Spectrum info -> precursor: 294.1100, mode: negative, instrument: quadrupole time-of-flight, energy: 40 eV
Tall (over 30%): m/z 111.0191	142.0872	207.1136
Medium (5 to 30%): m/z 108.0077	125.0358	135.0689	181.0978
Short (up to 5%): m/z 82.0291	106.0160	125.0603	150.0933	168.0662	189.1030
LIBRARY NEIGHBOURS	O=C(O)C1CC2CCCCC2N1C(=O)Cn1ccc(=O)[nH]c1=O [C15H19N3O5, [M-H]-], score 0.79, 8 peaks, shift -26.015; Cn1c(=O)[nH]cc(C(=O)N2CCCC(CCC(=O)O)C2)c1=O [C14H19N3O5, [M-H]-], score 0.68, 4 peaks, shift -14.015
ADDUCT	[M-H]-
FORMULA	C13H17N3O5
SMILES	O=C(Cn1ccc(=O)[nH]c1=O)NC1(C(=O)O)CCCCC1
